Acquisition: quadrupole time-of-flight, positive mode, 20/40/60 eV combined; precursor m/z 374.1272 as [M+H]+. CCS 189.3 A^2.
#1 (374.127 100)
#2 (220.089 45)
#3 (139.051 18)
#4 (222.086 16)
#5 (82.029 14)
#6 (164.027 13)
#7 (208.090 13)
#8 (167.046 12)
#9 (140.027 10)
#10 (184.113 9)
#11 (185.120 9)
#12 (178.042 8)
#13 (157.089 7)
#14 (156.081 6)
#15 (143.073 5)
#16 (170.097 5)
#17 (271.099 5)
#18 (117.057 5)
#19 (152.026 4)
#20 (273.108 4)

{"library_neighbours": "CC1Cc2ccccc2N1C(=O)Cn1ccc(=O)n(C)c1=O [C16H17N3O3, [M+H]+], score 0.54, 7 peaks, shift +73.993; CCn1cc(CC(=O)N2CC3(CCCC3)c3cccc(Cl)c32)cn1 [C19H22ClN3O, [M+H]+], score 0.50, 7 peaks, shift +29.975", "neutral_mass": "373.1193", "candidate_formulas": "C12H26Cl2N5O2P (-0.5 ppm), C20H15F4N3 (-0.8 ppm), C19H20ClN3O3 (+1.6 ppm), C13H19N5O8 (-9.2 ppm); 102 CHNOPSFCl formulas within 10 ppm", "formula": "C19H20ClN3O3", "groups": "amide, benzene ring, pyrimidine, aryl chloride", "smiles": "Cn1c(=O)ccn(CC(=O)N2CC3(CCCC3)c3cccc(Cl)c32)c1=O"}
